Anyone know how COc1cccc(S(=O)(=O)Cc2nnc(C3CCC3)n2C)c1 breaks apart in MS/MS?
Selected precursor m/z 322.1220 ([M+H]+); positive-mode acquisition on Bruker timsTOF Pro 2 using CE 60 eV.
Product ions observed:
30-100%:
122.072 [C6H8N3+],150.103 [C8H12N3+]
5-30%:
95.060,97.064,109.076,124.088 [C6H10N3+],135.092 [C8H11N2+],136.087 [C7H10N3+],163.087
0-5%:
68.050,78.034,81.045 [C4H5N2+],82.053,110.071 [C5H8N3+],134.073 [C7H8N3+],135.079
